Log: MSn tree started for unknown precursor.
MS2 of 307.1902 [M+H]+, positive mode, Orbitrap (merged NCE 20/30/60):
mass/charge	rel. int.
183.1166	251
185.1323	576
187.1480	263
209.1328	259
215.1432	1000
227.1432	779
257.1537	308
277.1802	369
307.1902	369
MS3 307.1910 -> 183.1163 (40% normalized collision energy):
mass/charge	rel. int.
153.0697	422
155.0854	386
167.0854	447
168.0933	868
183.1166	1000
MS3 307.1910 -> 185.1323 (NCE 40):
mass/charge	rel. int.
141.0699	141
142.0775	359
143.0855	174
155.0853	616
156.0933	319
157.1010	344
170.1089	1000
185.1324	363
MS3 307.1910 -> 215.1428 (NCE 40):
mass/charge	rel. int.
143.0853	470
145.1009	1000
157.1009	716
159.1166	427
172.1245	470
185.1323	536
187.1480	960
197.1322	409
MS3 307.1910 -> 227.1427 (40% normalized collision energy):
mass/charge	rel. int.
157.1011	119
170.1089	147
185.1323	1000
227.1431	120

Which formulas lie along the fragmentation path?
C18H27O4+ -(C4H12O4)-> C14H15+
C18H27O4+ -(C4H10O4)-> C14H17+
C18H27O4+ -(C3H8O3)-> C15H19O+
C18H27O4+ -(C2H8O3)-> C16H19O+
FORMULA: C18H26O4
SMILES: COC(=O)CCC1(C)C(C)=CC(=O)C23COCC2CCCC13
